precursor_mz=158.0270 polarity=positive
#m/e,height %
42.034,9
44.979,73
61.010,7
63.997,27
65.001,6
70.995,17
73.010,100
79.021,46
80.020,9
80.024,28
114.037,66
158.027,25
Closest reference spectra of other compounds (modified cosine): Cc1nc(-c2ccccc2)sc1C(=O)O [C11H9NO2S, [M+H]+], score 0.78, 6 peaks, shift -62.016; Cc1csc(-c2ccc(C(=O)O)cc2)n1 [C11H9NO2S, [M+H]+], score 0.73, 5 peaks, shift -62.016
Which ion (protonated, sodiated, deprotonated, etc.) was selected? [M+H]+
Mass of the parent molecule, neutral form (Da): 157.0197
What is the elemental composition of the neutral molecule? C6H7NO2S
Compound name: 2,4-Dimethylthiazole-5-carboxylic acid
Identify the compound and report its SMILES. Cc1nc(C)c(C(=O)O)s1
Which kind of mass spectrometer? Orbitrap ID-X
Which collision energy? 45% (normalized)
